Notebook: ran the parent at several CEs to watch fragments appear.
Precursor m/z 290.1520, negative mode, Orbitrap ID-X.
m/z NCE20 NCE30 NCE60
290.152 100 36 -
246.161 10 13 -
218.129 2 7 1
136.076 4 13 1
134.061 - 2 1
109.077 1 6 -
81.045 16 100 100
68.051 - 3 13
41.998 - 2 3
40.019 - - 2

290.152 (C15H20N3O3-) is most intense at low collision energy but is overtaken by 81.045 (C4H5N2-) at high collision energy.
{"adduct": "[M-H]-", "formula": "C15H21N3O3", "smiles": "CCn1nc(C)cc1C(=O)N1CCC2(CC1)CC2C(=O)O"}
